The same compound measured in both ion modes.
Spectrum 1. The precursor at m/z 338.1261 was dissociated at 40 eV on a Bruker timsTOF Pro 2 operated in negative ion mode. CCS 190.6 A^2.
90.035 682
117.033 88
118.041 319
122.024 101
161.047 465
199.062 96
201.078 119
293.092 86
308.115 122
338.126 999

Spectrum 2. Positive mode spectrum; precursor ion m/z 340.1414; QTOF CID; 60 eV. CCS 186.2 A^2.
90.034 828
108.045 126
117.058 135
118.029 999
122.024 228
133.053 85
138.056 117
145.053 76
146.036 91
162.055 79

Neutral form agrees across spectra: 339.1334 from 338.1261 as [M-H]-; 339.1341 from 340.1414 as [M+H]+.
FORMULA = C17H17N5O3
FRAGMENTS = from the [M+H]+ precursor, 122.024 C6H4NO2+, 118.029 C7H4NO+, 117.058 C8H7N+, 108.045 C6H6NO+, 90.034 C6H4N+
SMILES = O=C(NC1CCOC1c1ccc(OC)nc1)c1ccc2[nH]nnc2c1
